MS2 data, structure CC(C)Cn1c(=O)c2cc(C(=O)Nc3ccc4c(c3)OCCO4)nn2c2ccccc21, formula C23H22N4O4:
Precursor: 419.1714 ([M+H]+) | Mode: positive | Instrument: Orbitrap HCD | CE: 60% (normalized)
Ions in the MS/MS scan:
57.0698 3 C4H9+
149.0229 3 C8H5O3+
156.0555 21 C9H6N3+
184.0508 3 C10H6N3O+
212.0457 26 C11H6N3O2+
230.0560 100
268.1080 10 C15H14N3O2+
286.1187 49
